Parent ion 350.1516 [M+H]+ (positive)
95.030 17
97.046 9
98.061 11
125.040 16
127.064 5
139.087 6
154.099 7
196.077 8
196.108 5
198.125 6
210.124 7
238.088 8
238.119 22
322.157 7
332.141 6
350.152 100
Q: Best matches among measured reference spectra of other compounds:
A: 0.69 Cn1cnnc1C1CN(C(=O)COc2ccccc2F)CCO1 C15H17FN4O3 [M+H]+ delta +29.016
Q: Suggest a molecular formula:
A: C17H20FN3O4
Q: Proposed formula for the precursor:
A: C17H21FN3O4+
Q: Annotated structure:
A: CC(C)c1nnc(C2CN(C(=O)COc3ccc(F)cc3)CCO2)o1
Q: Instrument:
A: Bruker timsTOF Pro 2
Q: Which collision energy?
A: stepped 20/40/60 eV
Q: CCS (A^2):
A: 173.9
